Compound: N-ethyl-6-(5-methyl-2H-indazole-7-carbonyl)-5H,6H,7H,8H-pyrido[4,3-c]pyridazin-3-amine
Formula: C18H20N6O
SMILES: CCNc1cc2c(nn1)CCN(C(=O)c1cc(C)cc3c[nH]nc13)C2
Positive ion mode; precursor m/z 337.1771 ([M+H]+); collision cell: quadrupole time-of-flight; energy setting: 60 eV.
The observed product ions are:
[77.0395:18] (C6H5+),[80.0513:4],[93.0602:4],[104.0501:100] (C7H6N+),[107.0482:6],[122.0716:11] (C6H8N3+),[131.0606:37] (C8H7N2+),[131.0660:10],[135.0793:7],[136.0893:4],[147.0673:7] (C7H7N4+),[149.0837:12],[150.1036:20],[151.1113:8],[159.0562:44] (C9H7N2O+),[163.0985:13] (C8H11N4+),[176.1069:5],[177.1147:22],[177.1289:4],[197.0711:4] (C12H9N2O+)
Collision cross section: 187.3
